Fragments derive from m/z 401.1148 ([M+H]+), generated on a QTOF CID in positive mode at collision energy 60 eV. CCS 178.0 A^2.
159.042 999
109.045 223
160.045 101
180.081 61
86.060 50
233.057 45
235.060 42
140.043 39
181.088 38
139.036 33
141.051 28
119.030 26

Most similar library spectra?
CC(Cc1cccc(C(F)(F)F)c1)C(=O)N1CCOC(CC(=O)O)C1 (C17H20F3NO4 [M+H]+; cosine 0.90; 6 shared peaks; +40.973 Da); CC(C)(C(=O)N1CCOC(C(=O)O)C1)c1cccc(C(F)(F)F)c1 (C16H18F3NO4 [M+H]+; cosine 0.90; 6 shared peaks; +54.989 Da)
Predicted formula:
C18H19F3N2O3S
Composition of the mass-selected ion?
C18H20F3N2O3S+
Name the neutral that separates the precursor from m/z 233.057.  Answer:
C4H12N2O3S
Canonical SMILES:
O=S(=O)(c1cccc(NCc2ccc(C(F)(F)F)cc2)c1)N1CCOCC1
Name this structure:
3-(morpholine-4-sulfonyl)-N-{[4-(trifluoromethyl)phenyl]methyl}aniline
